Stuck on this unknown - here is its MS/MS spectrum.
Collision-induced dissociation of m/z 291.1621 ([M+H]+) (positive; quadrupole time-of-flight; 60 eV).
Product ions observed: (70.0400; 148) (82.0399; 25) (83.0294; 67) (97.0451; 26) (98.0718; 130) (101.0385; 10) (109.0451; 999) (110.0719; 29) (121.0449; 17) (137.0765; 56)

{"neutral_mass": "290.1543", "precursor_ion": "C15H20FN4O+", "fragments": "109.0451 C7H6F+, 98.0718 C4H8N3+, 70.0400 C2H4N3+", "diagnostic_ions": "109.0451 = fluorobenzyl", "formula": "C15H19FN4O", "rdbe": "8", "groups": "amide; benzene ring; aryl fluoride", "smiles": "n1cn(CC)c(CNC(=O)C(C)(C)c2ccc(F)cc2)n1"}
